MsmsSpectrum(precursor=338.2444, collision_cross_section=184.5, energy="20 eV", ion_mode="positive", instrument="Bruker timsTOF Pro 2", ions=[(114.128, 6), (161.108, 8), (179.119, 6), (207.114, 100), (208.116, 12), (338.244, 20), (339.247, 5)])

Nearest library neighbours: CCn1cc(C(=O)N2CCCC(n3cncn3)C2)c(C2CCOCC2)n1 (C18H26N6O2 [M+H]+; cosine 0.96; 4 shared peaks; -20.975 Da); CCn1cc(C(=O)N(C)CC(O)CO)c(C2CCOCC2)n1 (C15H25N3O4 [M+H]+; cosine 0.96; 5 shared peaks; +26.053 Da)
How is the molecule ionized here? [M+H]+
Neutral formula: C18H31N3O3
Q: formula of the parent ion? C18H32N3O3+
Total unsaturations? 5
Structure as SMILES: CCC(NC(=O)c1cn(CC)nc1C1CCOCC1)C(O)C(C)C
